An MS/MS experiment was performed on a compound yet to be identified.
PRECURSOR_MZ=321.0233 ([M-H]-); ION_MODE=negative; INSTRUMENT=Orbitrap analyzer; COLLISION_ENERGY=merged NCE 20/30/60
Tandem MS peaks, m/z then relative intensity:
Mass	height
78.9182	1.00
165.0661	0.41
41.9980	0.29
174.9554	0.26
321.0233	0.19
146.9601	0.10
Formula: C14H15BrN2O2
Smiles: Cn1cccc1C(O)CNC(=O)c1ccccc1Br
